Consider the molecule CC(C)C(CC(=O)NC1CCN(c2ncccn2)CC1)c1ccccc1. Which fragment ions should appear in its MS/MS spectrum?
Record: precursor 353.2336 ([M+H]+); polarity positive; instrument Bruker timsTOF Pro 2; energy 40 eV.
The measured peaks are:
91.055 75
105.071 6
108.056 49
133.102 34
134.072 23
162.103 100
179.130 5
Collision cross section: 180.4
